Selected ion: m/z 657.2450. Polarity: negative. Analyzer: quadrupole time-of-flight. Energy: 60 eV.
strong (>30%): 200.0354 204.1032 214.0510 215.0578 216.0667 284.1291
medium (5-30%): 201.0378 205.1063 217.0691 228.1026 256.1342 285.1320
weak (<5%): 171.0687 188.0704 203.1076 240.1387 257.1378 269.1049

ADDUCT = [2M-H]-
FORMULA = C18H19NO5
PRECURSOR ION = C36H37N2O10-
SMILES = O=C(NCc1ccc(C(=O)O)o1)c1cccc(OC2CCCC2)c1
